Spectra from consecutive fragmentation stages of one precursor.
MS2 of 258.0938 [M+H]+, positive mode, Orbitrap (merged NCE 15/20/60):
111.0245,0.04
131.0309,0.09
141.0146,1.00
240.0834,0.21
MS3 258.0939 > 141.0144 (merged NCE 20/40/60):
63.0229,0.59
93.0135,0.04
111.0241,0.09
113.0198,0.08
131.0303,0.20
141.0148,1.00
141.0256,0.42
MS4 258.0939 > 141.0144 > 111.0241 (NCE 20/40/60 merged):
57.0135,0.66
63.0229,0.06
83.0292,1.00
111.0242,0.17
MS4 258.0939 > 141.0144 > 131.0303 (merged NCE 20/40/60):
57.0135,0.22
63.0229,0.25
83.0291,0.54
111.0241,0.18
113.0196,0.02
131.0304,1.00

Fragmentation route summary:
C12H14F2NO3+ -(C5H11NO2)-> C7H3F2O+
Formula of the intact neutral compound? C12H13F2NO3
Resolved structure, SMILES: O=C(O)CCCCNC(=O)c1cc(F)ccc1F
